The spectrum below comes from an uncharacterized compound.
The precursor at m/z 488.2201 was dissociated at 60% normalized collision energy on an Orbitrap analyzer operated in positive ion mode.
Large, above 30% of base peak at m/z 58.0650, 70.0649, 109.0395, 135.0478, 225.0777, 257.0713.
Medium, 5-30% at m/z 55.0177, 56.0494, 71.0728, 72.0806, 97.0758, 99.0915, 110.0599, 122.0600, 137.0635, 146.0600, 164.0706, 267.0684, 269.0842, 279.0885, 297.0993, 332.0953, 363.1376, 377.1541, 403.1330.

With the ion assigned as [M+H]+, the free molecule has mass 488.2201 - 1.0073 = 487.2128.
Q: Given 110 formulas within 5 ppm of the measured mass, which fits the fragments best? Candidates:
C18H30FN9O4S +0.6 ppm, 98%
C26H26FN7O2 -0.8 ppm, 99%
C16H32F3N9OS2 +1.0 ppm, 94%
C19H31F5N5O2P -1.5 ppm, 94%
C27H30N5O2P -1.8 ppm, 92%
Candidate C26H26FN7O2 preferred (-0.8 ppm, RDBE 17); candidates such as C18H30FN9O4S achieve the same coverage only with more heteroatom kinds.
Fragment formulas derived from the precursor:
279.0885 C15H11N4O2+, loss of C11H16FN3
267.0684 C14H8FN4O+, loss of C12H19N3O
135.0478 C8H6FN+, loss of C18H21N6O2
99.0915 C5H11N2+, loss of C21H16FN5O2
72.0806 C4H10N+, loss of C22H17FN6O2
70.0649 C4H8N+, loss of C22H19FN6O2
58.0650 C3H8N+, loss of C23H19FN6O2
56.0494 C3H6N+, loss of C23H21FN6O2
55.0177 C3H3O+, loss of C23H24FN7O
Q: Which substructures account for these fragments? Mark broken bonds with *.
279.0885 *c1nc(Oc2cccc(NC(=O)C=C)c2)c2cc[nH]c2n1
99.0915 *N1CCN(C)CC1
55.0177 *C(=O)C=C
Compound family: Diazinanes / Piperazines
The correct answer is Avitinib, C26H26FN7O2, SMILES C=CC(=O)Nc1cccc(Oc2nc(Nc3ccc(N4CCN(C)CC4)c(F)c3)nc3[nH]ccc23)c1.
